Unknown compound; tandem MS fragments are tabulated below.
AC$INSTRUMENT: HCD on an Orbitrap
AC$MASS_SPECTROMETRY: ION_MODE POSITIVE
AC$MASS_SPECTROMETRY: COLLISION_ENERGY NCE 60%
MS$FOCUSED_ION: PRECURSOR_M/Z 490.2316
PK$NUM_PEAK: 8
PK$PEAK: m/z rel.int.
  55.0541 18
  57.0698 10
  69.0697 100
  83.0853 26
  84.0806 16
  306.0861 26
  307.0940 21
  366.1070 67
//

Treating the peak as [M+H]+ leaves a neutral of 490.2316 - 1.0073 = 489.2243 Da.
Formula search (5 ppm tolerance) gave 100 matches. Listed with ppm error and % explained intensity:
C19H39NO11S -0.1 ppm, 100%
C26H30F3N3O3 +0.8 ppm, 100%
C24H27N9O3 +1.3 ppm, 100%
Although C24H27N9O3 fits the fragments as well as C26H30F3N3O3 does, the formula is C26H30F3N3O3 (+0.8 ppm, RDBE 12).
The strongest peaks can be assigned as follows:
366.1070 C17H15F3N3O3+, loss of C9H16
306.0861 C15H11F3N3O+, loss of C11H20O2
83.0853 C6H11+, loss of C20H20F3N3O3
69.0697 C5H9+, loss of C21H22F3N3O3
55.0541 C4H7+, loss of C22H24F3N3O3
Taken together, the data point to CC1CC(n2c(Nc3ccc(OC(F)(F)F)cc3)nc3cc(CCC(=O)O)ccc32)CC(C)(C)C1 (C26H30F3N3O3).
